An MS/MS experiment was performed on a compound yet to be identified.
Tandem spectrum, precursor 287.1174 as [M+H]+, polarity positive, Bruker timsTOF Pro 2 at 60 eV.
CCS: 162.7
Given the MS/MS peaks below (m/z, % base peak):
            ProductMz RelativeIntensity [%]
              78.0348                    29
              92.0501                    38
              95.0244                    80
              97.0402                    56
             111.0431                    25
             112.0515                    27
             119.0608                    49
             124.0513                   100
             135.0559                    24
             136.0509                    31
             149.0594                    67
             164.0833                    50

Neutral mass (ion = [M+H]+): 287.1174 - 1.0073 = 286.1101 Da.
formula_candidates=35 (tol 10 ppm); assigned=C11H18N4O3S; error=+0.6 ppm; rdbe=5
The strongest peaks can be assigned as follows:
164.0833 C8H10N3O+, loss of C3H9NO2S
136.0509 C6H6N3O+, loss of C5H13NO2S
135.0559 C7H7N2O+, loss of C4H12N2O2S
124.0513 C5H6N3O+, loss of C6H13NO2S
119.0608 C7H7N2+, loss of C4H12N2O3S
97.0402 C4H5N2O+, loss of C7H14N2O2S
95.0244 C4H3N2O+, loss of C7H16N2O2S
Substructure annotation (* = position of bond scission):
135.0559 *c1nccnc1OC(C)C
97.0402 *Oc1nccnc1*
95.0244 *Oc1nccnc1*
This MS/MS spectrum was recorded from CC(C)Oc1nccnc1N1CCC(S(N)(=O)=O)C1, which has the formula C11H18N4O3S.
